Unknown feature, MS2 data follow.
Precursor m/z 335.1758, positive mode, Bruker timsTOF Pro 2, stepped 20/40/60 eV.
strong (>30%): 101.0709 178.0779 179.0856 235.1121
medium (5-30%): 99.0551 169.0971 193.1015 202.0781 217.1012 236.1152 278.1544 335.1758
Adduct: [M+H]+
Formula: C21H22N2O2
Smiles: O=C1CN(C(=O)CCCc2ccc3c(c2)-c2ccccc2C3)CCN1
